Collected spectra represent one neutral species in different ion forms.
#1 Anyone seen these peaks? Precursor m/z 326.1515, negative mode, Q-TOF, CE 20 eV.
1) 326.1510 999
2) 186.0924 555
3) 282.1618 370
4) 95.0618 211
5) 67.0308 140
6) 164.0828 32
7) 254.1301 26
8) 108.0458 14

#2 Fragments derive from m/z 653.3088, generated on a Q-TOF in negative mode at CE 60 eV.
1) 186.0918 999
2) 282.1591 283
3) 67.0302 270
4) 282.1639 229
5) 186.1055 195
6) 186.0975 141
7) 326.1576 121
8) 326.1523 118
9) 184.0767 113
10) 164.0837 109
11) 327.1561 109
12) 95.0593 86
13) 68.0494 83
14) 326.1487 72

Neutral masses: 327.1588 from 326.1515 as [M-H]-, 327.1580 from 653.3088 as [2M-H]-.
Q: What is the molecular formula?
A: C18H21N3O3
Q: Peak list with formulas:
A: from the [2M-H]- precursor, 326.1523 C18H20N3O3-; 282.1639 C17H20N3O-; 186.1055 C11H12N3-; 186.0918 C12H12NO-; 67.0302 C3H3N2-
Q: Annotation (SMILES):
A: c1ccc(C(=O)O)c(C2CCN(C(=O)c3ccnn3CC)CC2)c1
